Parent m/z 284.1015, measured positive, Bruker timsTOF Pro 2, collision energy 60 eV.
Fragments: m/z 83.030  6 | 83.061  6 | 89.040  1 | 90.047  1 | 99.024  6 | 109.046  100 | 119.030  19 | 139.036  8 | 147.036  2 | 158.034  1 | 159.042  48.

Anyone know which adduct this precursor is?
[M+H]+
Empirical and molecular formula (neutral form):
C13H12F3N3O
Deduced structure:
c1cc(C(=O)NCc2ccc(C(F)(F)F)cc2)n(C)n1
